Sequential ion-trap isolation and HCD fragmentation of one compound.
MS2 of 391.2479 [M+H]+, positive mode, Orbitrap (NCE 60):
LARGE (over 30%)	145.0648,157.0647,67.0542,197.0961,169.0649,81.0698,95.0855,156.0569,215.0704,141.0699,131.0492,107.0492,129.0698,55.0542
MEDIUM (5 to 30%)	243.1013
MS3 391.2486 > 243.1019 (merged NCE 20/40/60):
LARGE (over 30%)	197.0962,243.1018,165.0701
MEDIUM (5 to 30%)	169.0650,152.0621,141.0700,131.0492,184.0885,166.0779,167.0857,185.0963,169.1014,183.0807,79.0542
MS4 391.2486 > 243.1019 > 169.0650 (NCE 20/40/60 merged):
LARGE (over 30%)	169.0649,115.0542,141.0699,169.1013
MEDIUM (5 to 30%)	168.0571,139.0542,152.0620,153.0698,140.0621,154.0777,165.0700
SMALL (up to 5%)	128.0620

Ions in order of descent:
C23H35O5+ -(C8H20O2)-> C15H15O3+ -(C3H6O2)-> C12H9O+
Formula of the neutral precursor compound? C23H34O5. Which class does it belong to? Benzenoids > Benzene and substituted derivatives > Phenoxyacetic acid derivatives. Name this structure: Treprostinil. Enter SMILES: O(CC(=O)O)c1cccc2c1CC1CC(O)C(CCC(O)CCCCC)C1C2.
